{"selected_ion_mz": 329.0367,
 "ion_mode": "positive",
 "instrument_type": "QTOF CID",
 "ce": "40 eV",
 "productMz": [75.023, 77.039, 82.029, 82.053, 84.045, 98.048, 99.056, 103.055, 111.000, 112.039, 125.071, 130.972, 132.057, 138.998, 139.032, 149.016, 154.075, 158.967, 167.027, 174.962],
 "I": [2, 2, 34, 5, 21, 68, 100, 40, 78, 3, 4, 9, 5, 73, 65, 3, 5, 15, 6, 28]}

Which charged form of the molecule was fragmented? [M+H]+
Formula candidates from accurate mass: C6H12F4N4O3S2 (+2.2 ppm), C13H13ClN2O4S (+3.0 ppm), C14H11F2O5P (-5.5 ppm), C11H12F3O6P (-8.9 ppm); 115 CHNOPSFCl formulas within 10 ppm
Assigned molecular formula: C13H13ClN2O4S
Present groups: amide, sulfone, benzene ring, aryl chloride
Inferred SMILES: Cc1cc(NC(=O)C(C)S(=O)(=O)c2ccccc2Cl)on1
